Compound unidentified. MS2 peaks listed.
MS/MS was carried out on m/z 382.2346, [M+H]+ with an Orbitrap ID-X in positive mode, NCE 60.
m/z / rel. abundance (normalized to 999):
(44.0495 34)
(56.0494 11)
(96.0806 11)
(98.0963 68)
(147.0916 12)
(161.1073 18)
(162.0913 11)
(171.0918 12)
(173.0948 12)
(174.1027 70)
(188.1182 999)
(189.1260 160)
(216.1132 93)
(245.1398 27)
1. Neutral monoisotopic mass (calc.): 381.2277
2. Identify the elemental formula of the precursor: C20H28N7O+
3. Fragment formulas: 216.1132 C12H14N3O+, 189.1260 C11H15N3+, 188.1182 C11H14N3+, 174.1027 C10H12N3+, 98.0963 C6H12N+
4. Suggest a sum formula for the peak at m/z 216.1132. C12H14N3O+
5. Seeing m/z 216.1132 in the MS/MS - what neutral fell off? C8H14N4
6. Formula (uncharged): C20H27N7O
7. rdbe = 11
8. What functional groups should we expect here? amide, pyridine, piperidine, pyrazole
9. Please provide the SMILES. Cc1c(CC(=O)N2CCCC(Cn3ccnn3)C2)c(C)nc2c1c(C)nn2C
